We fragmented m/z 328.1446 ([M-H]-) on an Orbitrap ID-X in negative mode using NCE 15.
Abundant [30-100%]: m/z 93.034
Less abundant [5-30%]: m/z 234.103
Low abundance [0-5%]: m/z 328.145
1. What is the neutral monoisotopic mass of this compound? 329.1528
2. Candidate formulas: C8H24ClN9OS (+1.7 ppm), C14H29Cl2NO3 (-1.7 ppm), C21H19N3O (-2.8 ppm), C14H24N3O4P (+4.4 ppm), C15H24ClF4N (-4.4 ppm); 20 CHNOPSFCl formulas within 5 ppm
3. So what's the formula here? C21H19N3O
4. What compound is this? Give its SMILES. c1ccc(Nc2nc3ccccc3n2CCOc2ccccc2)cc1
